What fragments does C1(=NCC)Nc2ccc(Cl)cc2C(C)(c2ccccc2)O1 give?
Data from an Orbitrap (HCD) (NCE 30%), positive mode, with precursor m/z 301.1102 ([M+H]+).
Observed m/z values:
# m/z,Intensity
46.0652,5
72.0444,3
103.0542,9
128.0262,6
152.0261,38
195.1043,3
230.0733,100
256.0524,4
